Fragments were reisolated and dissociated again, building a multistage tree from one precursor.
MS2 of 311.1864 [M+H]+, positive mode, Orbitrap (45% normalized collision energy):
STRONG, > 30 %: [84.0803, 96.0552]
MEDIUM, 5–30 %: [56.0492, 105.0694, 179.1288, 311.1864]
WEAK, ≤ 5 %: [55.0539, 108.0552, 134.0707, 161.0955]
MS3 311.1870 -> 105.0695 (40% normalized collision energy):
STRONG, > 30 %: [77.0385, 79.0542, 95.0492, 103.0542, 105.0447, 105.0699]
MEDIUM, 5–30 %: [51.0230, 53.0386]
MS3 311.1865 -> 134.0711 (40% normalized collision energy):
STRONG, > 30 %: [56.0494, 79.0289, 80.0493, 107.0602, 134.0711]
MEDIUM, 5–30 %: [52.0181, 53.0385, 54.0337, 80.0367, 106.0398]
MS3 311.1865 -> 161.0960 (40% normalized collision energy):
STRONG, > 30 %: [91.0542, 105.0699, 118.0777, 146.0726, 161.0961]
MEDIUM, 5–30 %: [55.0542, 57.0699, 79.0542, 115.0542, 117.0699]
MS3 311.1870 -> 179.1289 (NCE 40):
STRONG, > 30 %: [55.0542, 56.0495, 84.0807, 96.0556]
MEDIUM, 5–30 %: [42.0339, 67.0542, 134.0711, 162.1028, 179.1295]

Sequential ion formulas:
C18H23N4O+ -(C10H14N4O)-> C8H9+
C18H23N4O+ -(C11H15NO)-> C7H8N3+
C18H23N4O+ -(C7H10N4)-> C11H13O+
C18H23N4O+ -(C9H8O)-> C9H15N4+
Chemical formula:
C18H22N4O
Proposed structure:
O=C(CCc1ccccc1)N1CCC(Nc2ccncn2)CC1
